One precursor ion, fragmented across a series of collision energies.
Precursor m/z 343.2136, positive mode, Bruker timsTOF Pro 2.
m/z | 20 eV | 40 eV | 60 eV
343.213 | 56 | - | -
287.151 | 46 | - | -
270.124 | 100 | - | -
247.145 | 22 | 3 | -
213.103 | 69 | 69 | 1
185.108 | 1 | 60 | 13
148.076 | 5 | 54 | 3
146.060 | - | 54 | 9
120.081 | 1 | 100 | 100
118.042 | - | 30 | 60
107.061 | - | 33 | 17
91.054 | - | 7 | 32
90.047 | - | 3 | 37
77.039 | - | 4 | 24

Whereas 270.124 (C15H16N3O2+) is the most intense fragment under gentle conditions, 120.081 (C8H10N+) prevails under harsh ones.
What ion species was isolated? [M+H]+. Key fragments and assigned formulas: 287.151 C15H19N4O2+, 270.124 C15H16N3O2+, 247.145 C14H19N2O2+, 213.103 C13H13N2O+, 185.108 C12H13N2+, 148.076 C9H10NO+, 146.060 C9H8NO+, 120.081 C8H10N+. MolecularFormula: C19H26N4O2. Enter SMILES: Cc1cc(C)n(Cc2ccc(C(=O)NCC(=O)NC(C)(C)C)cc2)n1.
